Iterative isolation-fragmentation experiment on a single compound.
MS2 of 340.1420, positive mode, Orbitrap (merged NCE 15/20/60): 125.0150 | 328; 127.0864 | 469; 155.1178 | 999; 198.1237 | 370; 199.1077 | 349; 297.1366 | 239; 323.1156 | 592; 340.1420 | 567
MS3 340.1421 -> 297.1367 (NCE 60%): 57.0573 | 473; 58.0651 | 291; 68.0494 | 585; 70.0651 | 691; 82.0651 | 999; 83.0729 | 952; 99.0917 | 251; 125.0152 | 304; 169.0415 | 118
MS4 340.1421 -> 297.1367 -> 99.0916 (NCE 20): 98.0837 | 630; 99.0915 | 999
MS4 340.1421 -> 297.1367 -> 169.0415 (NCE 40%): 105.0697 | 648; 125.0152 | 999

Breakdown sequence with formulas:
C16H23ClN3O3+ -(CHNO)-> C15H22ClN2O2+ -(C10H11ClO2)-> C5H11N2+
C16H23ClN3O3+ -(CHNO)-> C15H22ClN2O2+ -(C6H12N2O)-> C9H10ClO+
Note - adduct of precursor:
[M+H]+
Molecular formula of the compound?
C16H22ClN3O3
Resolved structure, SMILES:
Cc1cc(Cl)ccc1OC(C)C(=O)N1CCCN(C(N)=O)CC1
